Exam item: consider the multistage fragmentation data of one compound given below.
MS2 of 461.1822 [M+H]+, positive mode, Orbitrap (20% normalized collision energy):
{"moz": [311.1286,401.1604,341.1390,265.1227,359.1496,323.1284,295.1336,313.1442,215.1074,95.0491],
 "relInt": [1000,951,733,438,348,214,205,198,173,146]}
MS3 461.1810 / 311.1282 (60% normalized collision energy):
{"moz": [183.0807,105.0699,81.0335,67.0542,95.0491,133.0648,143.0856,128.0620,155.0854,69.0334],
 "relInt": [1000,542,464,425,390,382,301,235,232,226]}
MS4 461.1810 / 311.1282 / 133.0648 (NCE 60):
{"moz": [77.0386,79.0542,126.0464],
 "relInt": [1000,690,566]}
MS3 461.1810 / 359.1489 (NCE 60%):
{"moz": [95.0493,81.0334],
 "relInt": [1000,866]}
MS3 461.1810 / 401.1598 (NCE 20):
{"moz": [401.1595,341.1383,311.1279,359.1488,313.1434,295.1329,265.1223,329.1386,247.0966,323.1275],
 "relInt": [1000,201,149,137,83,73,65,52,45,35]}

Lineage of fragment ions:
C24H29O9+, minus C5H10O5 gives C19H19O4+, minus C10H10O3 gives C9H9O+
C24H29O9+, minus C4H6O3 gives C20H23O6+
C24H29O9+, minus C2H4O2 gives C22H25O7+
1. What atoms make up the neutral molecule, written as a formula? C24H28O9
2. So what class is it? Lipids and lipid-like molecules > Prenol lipids > Terpene lactones
3. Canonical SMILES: O=C1CC(C)C2(CC(c3ccoc3)OC2=O)C2CCC(OC(C)=O)C3(CO3)C12COC(C)=O
4. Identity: Teucryeminone
